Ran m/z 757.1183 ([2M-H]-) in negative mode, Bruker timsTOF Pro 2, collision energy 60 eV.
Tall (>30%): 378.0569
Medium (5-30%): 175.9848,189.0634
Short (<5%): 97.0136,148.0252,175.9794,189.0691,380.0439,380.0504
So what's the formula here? C14H16F3N3O2S2. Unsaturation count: 7. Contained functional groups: sulfonamide, thiophene, imidazole, trifluoromethyl. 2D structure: Cc1ccc(S(=O)(=O)NCC2CCc3nc(C(F)(F)F)cn3C2)s1.
